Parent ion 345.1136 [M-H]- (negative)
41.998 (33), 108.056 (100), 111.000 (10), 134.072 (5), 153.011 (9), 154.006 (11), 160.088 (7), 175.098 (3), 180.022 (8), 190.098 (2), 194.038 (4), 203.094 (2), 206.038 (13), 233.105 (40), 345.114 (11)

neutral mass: 346.1197
formula: C17H19ClN4O2
fragments: 233.105 C11H13N4O2-, 108.056 C5H6N3-, 41.998 CNO-
diagnostic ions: 41.998 = cyanate
smiles: Cc1nccc(NC2COCCC2NC(=O)c2ccc(Cl)cc2)n1
instrument: Orbitrap ID-X
collision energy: NCE 45%
